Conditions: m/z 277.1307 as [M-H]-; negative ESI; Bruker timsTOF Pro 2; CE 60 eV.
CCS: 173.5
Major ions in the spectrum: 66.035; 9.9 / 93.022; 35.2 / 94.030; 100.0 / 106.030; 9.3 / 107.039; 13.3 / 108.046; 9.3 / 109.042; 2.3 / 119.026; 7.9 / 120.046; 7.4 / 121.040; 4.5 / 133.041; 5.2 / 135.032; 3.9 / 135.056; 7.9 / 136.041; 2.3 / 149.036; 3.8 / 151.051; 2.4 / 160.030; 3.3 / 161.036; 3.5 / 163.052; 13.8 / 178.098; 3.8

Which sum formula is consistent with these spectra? C13H18N4O3. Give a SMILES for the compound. CCNC(=O)N1CCN(C(=O)c2cc[nH]c(=O)c2)CC1.
